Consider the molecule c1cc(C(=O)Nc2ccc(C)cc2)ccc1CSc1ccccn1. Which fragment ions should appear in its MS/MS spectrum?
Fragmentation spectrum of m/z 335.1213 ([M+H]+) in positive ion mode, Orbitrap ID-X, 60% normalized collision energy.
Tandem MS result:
TALL [30-100%] | 90.0460 [C7H6+] / 118.0409 [C8H6O+] / 119.0487 [C8H7O+]
MEDIUM [5-30%] | 89.0381 [C7H5+] / 181.0882 [C13H11N+] / 196.1119 [C14H14N+]
SHORT [0-5%] | 66.0460 / 91.0538 [C7H7+] / 107.0487 [C7H7O+] / 109.0644 / 167.0728 [C12H9N+] / 169.1010 / 180.0806 [C13H10N+] / 181.1020
